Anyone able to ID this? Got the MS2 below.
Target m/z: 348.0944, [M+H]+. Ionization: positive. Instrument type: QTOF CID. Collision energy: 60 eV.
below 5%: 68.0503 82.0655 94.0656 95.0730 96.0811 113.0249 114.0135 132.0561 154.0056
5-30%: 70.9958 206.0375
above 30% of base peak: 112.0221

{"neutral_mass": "347.0859", "precursor_ion": "C17H19ClN3OS+", "fragments": "112.0221 C5H6NS+; 94.0656 C6H8N+; 68.0503 C4H6N+", "formula": "C17H18ClN3OS", "rdbe": "10", "groups": "tertiary amine, benzene ring, piperidine, thiazole, aryl chloride", "smiles": "Cc1ncc(CN2CCC(c3nc4cc(Cl)ccc4o3)CC2)s1"}
